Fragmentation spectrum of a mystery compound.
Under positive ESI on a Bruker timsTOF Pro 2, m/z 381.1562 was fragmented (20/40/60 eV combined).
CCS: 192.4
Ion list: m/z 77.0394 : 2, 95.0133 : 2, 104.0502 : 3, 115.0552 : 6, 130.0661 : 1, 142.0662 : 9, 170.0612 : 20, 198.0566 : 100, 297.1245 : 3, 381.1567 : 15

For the [M+H]+ case the neutral comes to 381.1562 - 1.0073 = 380.1489 Da.
Within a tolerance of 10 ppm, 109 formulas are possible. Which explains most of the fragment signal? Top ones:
C13H20N10O2S -0.6 ppm, 98%
C20H20N4O4 +1.2 ppm, 100%
C17H21FN4O5 -1.8 ppm, 98%
C15H21ClN8O2 +3.5 ppm, 100%
C14H21N8O3P +3.9 ppm, 100%
Rather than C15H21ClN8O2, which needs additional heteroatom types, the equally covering C20H20N4O4 is selected (+1.2 ppm, RDBE 13).
Identify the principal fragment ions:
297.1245 C17H17N2O3+, loss of C3H4N2O
198.0566 C12H8NO2+, loss of C8H13N3O2
170.0612 C11H8NO+, loss of C9H13N3O3
142.0662 C10H8N+, loss of C10H13N3O4
Matched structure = 5-[(2R,4R)-4-methoxy-2-(5-methyl-1,3,4-oxadiazol-2-yl)pyrrolidine-1-carbonyl]-2-phenoxypyridine, C20H20N4O4, COC1CC(c2nnc(C)o2)N(C(=O)c2ccc(Oc3ccccc3)nc2)C1
